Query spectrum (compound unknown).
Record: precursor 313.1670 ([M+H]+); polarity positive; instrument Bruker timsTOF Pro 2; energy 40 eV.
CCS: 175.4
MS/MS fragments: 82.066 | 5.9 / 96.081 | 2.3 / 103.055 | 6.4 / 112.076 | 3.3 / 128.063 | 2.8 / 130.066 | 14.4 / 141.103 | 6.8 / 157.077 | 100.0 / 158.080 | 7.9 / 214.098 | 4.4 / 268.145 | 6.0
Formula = C17H20N4O2
Smiles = NC(=O)C1CCN(C(=O)Cn2cc(-c3ccccc3)cn2)CC1
